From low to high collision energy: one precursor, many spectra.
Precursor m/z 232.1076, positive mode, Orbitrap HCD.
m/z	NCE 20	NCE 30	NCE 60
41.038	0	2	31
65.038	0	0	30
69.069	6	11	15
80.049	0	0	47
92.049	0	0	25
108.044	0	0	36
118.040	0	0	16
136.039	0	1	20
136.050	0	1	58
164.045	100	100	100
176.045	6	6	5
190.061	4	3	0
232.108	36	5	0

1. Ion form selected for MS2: [M+H]+
2. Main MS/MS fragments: 164.045 C7H6N3O2+; 136.050 C6H6N3O+; 118.040 C6H4N3+; 69.069 C5H9+; 41.038 C3H5+
3. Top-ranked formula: C12H13N3O2
4. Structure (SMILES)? CC(C1CC1)n1ncc2cc(C(=O)O)cnc21
